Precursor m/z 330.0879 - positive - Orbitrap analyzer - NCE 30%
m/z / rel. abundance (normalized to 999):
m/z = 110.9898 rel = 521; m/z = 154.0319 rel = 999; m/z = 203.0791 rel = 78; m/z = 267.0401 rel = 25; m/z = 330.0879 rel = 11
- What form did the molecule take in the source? [M+H]+
- neutral_monoisotopic_mass: 329.0810
- Possible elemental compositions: C14H14F3N3OS (-1.0 ppm), C16H18ClF2NS (-3.1 ppm), C18H16ClNO3 (-3.8 ppm); 38 CHNOPSFCl formulas within 5 ppm
- Formula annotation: C14H14F3N3OS
- Major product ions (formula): 203.0791 C9H10F3N2+; 154.0319 C7H8NOS+; 110.9898 C5H3OS+
- Which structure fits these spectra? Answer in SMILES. O=C(NCCn1nc(C(F)(F)F)cc1C1CC1)c1ccsc1
